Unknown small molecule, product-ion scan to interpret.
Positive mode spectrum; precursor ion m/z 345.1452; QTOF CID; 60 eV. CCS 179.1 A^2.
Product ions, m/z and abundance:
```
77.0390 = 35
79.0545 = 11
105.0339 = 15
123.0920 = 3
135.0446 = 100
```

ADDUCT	[M+H]+
FORMULA	C18H20N2O5
SMILES	C1CCC(N(Cc2ccc3c(c2)OCO3)Cc2nc(C(=O)O)co2)C1
